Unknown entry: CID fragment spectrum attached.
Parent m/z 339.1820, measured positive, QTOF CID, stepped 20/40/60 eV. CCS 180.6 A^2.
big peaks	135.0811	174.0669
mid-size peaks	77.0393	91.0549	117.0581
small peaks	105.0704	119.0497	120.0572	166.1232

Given [M+H]+, one obtains M = 339.1820 - 1.0073 = 338.1747 Da.
39 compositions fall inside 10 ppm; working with C19H22N4O2 (+1.3 ppm; RDBE 11).
Product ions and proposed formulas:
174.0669 C9H8N3O+, loss of C10H15NO
135.0811 C9H11O+, loss of C10H12N4O
91.0549 C7H7+, loss of C12H16N4O2; benzyl/tropylium
77.0393 C6H5+, loss of C13H18N4O2; phenyl
Structural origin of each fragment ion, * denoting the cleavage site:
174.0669 *Cc1c(O)nnn1-c1ccccc1
135.0811 *Cc1ccc(OC)c(C)c1
91.0549 *c1ccc(*)c(C)c1
77.0393 *c1ccccc1
Identity: 5-({[(4-methoxy-3-methylphenyl)methyl](methyl)amino}methyl)-1-phenyl-1H-1,2,3-triazol-4-ol, C19H22N4O2, structure COc1ccc(CN(C)Cc2c(O)nnn2-c2ccccc2)cc1C.
